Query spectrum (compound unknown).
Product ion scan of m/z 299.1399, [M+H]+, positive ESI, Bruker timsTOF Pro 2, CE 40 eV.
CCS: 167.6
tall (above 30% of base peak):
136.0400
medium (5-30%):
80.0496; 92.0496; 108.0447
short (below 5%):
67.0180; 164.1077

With [M+H]+ as the ion type, we get M = 299.1399 - 1.0073 = 298.1326.
Searched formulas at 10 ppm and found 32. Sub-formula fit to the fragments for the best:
C10H18N8OS +0.7 ppm, 100%
C14H19FN2O4 -0.9 ppm, 100%
C17H18N2O3 +3.0 ppm, 100%
C12H19ClN6O +5.8 ppm, 100%
C11H19N6O2P +6.4 ppm, 100%
Result: C17H18N2O3 (+3.0 ppm, RDBE 10). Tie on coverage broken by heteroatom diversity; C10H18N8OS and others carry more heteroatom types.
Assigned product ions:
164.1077 C10H14NO+, loss of C7H5NO2
136.0400 C7H6NO2+, loss of C10H13NO
108.0447 C6H6NO+, loss of C11H13NO2
92.0496 C6H6N+, loss of C11H13NO3
80.0496 C5H6N+, loss of C12H13NO3
Q: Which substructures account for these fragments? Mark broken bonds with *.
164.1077 *N1CC(C)Oc2ccc(C)cc21
136.0400 *C(=O)c1c[nH]c(C)cc1=O
108.0447 *c1c[nH]c(C)cc1=O
Annotation: Cc1ccc2c(c1)N(C(=O)c1c[nH]c(C)cc1=O)CC(C)O2, C17H18N2O3
